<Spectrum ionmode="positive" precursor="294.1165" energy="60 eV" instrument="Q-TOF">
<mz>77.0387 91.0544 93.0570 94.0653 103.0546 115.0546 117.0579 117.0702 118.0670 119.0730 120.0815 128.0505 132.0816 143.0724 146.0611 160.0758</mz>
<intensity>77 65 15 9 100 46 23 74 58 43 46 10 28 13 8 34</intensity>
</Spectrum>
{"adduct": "[M+H-CH3OH]+", "candidate_formulas": "C16H23NO4S (+2.0 ppm), C14H25F2NOS2 (+2.7 ppm), C9H18ClF2N9 (+3.9 ppm); 39 CHNOPSFCl formulas within 10 ppm", "formula": "C16H23NO4S", "diagnostic_ions": "91.0544 = benzyl/tropylium, 77.0387 = phenyl", "smiles": "COC(C)c1cccc(NC(=O)CS(=O)(=O)C2CCCC2)c1", "name": "2-(cyclopentanesulfonyl)-N-[3-(1-methoxyethyl)phenyl]acetamide"}
